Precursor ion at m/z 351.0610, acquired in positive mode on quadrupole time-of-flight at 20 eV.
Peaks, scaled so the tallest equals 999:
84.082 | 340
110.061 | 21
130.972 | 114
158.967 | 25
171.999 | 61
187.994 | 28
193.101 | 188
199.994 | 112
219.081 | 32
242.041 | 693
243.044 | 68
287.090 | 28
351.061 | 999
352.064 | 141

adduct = [M+H]+
precursor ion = C13H20ClN2O3S2+
formula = C13H19ClN2O3S2
groups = amide, sulfonamide, piperidine, thiophene, aryl chloride
smiles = S(=O)(=O)(CC)NC1CCN(C(=O)Cc2ccc(Cl)s2)CC1
